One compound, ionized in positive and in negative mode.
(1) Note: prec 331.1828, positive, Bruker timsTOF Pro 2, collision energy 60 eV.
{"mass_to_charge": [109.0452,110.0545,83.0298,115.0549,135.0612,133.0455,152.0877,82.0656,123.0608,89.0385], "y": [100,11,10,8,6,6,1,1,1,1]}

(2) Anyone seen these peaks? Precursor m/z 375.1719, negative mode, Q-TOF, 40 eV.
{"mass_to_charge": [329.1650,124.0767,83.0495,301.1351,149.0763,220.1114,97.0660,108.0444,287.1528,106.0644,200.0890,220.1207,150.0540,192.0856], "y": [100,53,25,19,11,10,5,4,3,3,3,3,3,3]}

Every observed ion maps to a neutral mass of 330.1755 from 331.1828 as [M+H]+; 330.1737 from 375.1719 as [M+HCOO]-.
- Give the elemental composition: C19H23FN2O2
- Major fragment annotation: from the [M+H]+ precursor, 135.0612 C9H8F+; 133.0455 C9H6F+; 110.0545 C7H7F+; 109.0452 C7H6F+
- Give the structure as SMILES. Cc1noc(C)c1CCC(=O)NCC1(c2ccc(F)cc2)CCC1
